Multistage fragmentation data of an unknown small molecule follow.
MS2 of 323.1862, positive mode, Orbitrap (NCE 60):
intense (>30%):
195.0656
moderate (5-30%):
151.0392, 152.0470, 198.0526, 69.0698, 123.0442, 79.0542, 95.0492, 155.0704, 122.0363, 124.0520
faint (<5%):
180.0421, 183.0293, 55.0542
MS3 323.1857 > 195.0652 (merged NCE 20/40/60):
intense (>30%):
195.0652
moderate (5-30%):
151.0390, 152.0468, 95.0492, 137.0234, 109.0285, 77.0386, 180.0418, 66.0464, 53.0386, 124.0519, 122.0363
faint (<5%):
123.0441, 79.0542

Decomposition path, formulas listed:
C18H27O5+ -(C8H16O)-> C10H11O4+
Question: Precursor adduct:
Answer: [M+H]+
Question: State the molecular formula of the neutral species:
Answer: C18H26O5
Question: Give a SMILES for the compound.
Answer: COc1cc(OC)c(C(=O)OC2CC(C)CC(C)C2)cc1OC
